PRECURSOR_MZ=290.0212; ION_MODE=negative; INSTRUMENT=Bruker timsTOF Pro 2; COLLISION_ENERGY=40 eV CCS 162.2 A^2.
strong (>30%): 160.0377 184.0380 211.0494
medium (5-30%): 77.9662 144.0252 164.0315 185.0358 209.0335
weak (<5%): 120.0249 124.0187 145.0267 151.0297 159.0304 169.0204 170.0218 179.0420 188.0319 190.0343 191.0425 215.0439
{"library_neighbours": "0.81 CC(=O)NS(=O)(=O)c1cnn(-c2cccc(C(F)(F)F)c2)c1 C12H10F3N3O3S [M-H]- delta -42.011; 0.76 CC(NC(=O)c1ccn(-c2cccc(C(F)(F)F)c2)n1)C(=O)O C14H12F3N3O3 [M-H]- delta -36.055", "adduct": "[M-H]-", "candidate_formulas": "C5H9ClF3N7S (+1.4 ppm), C10H8F3N3O2S (-1.6 ppm), C7H12ClF2N3O3S (+9.9 ppm); 55 CHNOPSFCl formulas within 10 ppm", "formula": "C10H8F3N3O2S", "smiles": "NS(=O)(=O)c1cnn(-c2cccc(C(F)(F)F)c2)c1"}
